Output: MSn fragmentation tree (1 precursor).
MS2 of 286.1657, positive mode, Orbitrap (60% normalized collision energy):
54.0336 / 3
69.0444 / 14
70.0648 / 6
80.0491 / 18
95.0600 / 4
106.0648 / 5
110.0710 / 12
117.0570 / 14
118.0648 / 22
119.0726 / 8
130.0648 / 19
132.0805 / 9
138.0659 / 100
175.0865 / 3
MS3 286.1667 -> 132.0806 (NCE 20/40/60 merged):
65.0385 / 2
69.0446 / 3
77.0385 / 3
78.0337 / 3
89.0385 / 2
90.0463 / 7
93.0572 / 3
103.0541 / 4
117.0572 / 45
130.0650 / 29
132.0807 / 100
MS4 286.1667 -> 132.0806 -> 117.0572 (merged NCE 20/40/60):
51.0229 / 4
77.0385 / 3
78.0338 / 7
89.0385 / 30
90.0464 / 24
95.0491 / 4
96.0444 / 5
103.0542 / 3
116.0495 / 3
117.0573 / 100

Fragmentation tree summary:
C15H20N5O+ -(C6H10N4O)-> C9H10N+ -(CH3)-> C8H7N+
adduct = [M+H]+
formula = C15H19N5O
smiles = c1(C2CCCN2C(=O)Nc2cc(C)nn2C)cccnc1
